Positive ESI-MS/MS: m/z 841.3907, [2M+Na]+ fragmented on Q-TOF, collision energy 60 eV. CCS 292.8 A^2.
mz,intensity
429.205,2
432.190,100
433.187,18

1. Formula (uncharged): C23H27N3O4
2. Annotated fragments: 432.190 C23H27N3NaO4+
